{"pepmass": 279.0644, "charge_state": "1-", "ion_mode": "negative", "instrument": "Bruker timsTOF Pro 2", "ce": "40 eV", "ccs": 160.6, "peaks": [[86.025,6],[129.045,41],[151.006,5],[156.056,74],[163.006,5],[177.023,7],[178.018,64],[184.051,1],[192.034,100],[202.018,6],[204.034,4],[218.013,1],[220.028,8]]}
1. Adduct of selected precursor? [M-H]-
2. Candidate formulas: C12H13ClN4O2 (-3.7 ppm), C9H16N2O6S (-4.4 ppm), C18H10F2O (+6.1 ppm), C11H18FO3PS (+6.6 ppm); 42 CHNOPSFCl formulas within 10 ppm
3. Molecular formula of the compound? C12H13ClN4O2
4. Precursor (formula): C12H12ClN4O2-
5. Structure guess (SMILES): CNC(=O)C(O)CNc1ccc2cc(Cl)cnc2n1
